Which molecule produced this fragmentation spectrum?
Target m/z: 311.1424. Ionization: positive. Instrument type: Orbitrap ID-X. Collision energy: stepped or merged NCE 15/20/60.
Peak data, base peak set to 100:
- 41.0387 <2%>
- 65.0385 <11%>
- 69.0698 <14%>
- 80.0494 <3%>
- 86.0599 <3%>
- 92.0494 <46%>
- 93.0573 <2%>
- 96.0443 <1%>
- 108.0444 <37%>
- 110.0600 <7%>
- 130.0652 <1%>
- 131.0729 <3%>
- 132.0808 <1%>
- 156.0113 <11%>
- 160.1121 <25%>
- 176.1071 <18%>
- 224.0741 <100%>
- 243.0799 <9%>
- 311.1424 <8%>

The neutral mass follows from [M+H]+ as 311.1424 - 1.0073 = 310.1351 Da.
16 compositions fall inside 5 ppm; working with C15H22N2O3S (0.0 ppm; RDBE 6).
Assign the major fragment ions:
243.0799 C10H15N2O3S+, loss of C5H8
224.0741 C11H14NO2S+, loss of morpholine (C4H9NO)
160.1121 C11H14N+, loss of C4H9NO3S
156.0113 C6H6NO2S+, loss of C9H17NO
131.0729 C9H9N+, loss of C6H14NO3S
92.0494 C6H6N+, loss of C9H17NO3S
69.0698 C5H9+, loss of C10H14N2O3S
65.0385 C5H5+, loss of C10H18N2O3S
Bond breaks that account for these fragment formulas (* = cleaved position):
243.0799 *Nc1ccc(S(=O)(=O)N2CCOCC2)cc1
224.0741 *S(=O)(=O)c1ccc(NC2CCCC2)cc1
160.1121 *c1ccc(NC2CCCC2)cc1
156.0113 *Nc1ccc(S(*)(=O)=O)cc1
Formula C15H22N2O3S - structure O=S(=O)(c1ccc(NC2CCCC2)cc1)N1CCOCC1.
